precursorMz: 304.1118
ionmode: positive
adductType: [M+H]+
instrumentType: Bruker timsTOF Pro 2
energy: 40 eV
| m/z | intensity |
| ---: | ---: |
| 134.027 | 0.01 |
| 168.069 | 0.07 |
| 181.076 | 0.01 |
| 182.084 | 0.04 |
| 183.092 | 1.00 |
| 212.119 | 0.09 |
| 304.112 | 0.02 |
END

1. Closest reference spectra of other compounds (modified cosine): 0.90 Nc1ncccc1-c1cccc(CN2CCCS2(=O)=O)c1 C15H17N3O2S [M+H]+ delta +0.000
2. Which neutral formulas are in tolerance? C15H17N3O2S (+1.2 ppm), C10H20F3N3S2 (-1.8 ppm), C17H18ClNO2 (+6.3 ppm), C7H22ClN7S2 (-7.1 ppm); 45 CHNOPSFCl formulas within 10 ppm
3. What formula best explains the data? C15H17N3O2S
4. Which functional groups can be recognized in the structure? sulfonamide; benzene ring; pyridine
5. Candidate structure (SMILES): Nc1cccnc1-c1cccc(CN2CCCS2(=O)=O)c1
6. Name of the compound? 2-{[3-(3-aminopyridin-2-yl)phenyl]methyl}-1lambda6,2-thiazolidine-1,1-dione
